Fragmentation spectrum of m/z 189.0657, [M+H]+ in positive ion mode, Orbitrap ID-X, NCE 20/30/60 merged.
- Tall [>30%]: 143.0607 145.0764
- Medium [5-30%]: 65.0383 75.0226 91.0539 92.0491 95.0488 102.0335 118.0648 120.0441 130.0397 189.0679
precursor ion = C10H9N2O2+
fragments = 143.0607 C9H7N2+
formula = C10H8N2O2
smiles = Cc1nc2ccccc2nc1C(=O)O
